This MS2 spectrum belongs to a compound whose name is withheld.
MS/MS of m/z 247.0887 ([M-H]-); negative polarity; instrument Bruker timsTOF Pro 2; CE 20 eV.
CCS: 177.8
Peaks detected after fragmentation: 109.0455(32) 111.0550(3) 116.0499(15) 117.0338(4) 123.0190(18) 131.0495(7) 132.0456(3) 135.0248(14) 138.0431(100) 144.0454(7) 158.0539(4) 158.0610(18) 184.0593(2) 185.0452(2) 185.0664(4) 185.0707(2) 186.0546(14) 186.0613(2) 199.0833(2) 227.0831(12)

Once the [M-H]- adduct is accounted for, M = 247.0887 + 1.0073 = 248.0960 Da.
18 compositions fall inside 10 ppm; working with C13H13FN2O2 (-0.5 ppm; RDBE 8).
Given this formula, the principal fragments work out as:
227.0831 C13H11N2O2-, loss of hydrogen fluoride (FH)
138.0431 C6H6N2O2-, loss of C7H6F
135.0248 C8H4FO-, loss of C5H8N2O
123.0190 C5H3N2O2-, loss of C8H9F
117.0338 C8H5O-, loss of C5H7FN2O
116.0499 C8H6N-, loss of C5H6FNO2
109.0455 C7H6F-, loss of C6H6N2O2
Possible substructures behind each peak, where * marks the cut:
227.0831 *c1ccccc1CC(=O)Nc1c(C)noc1C
138.0431 *C(=O)Nc1c(C)noc1C
135.0248 *C(=O)Cc1ccccc1F
117.0338 *C(=O)Cc1ccccc1*
These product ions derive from Cc1noc(C)c1NC(=O)Cc1ccccc1F, molecular formula C13H13FN2O2.
